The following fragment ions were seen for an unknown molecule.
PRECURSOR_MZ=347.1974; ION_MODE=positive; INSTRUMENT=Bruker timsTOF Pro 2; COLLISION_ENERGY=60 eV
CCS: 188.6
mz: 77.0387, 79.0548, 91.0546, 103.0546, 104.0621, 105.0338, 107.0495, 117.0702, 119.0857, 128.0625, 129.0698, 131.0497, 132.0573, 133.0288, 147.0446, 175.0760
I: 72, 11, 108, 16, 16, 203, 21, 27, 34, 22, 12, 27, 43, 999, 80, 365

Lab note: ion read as [M+H]+, so M = 347.1974 - 1.0073 = 346.1901 Da.
formula_candidates=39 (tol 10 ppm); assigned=C19H26N2O4; error=+2.5 ppm; rdbe=8
Going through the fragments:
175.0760 C11H11O2+, loss of C8H16N2O2
147.0446 C9H7O2+, loss of C10H20N2O2
133.0288 C8H5O2+, loss of C11H22N2O2
132.0573 C9H8O+, loss of C10H19N2O3
105.0338 C7H5O+, loss of C12H22N2O3; benzoyl
91.0546 C7H7+, loss of C12H20N2O4
77.0387 C6H5+, loss of C13H22N2O4; phenyl
Bond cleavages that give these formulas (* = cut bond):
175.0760 *C(=O)c1cccc2c1OCC2(C)C
In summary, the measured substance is CC(CC(=O)O)N1CCN(C(=O)c2cccc3c2OCC3(C)C)CC1, of composition C19H26N2O4.
